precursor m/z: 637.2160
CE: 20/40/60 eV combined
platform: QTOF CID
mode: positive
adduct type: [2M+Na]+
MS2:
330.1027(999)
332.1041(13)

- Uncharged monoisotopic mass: 307.1132
- Which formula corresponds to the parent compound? C15H15F2N3O2
